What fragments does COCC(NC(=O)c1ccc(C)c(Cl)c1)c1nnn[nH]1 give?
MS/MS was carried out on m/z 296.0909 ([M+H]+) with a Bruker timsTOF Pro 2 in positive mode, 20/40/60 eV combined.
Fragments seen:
[89.0395, 12] C7H5+; [99.0001, 8]
[125.0158, 58] C7H6Cl+; [139.0312, 3]
[153.0111, 100] C8H6ClO+; [194.0376, 6] C10H9ClNO+
[236.0592, 21]; [264.0655, 14] C11H11ClN5O+
